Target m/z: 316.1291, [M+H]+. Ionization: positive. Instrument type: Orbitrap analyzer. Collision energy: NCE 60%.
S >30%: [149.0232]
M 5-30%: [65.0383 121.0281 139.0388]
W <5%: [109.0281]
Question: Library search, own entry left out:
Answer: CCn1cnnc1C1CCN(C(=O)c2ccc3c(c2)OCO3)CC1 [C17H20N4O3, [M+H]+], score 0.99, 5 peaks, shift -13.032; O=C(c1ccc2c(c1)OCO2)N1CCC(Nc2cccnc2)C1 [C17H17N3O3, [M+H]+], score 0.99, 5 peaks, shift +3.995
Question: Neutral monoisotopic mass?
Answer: 315.1219
Question: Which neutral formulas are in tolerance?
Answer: C16H17N3O4 (-0.3 ppm), C8H19ClFN7O3 (-1.2 ppm), C10H23Cl2N5O2 (-3.4 ppm); 21 CHNOPSFCl formulas within 5 ppm
Question: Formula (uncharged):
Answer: C16H17N3O4
Question: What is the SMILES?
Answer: C1Oc2ccc(C(=O)N3CCC(c4cc(N)on4)CC3)cc2O1
Question: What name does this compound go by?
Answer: 3-[1-(2H-1,3-BENZODIOXOLE-5-CARBONYL)PIPERIDIN-4-YL]-1,2-OXAZOL-5-AMINE
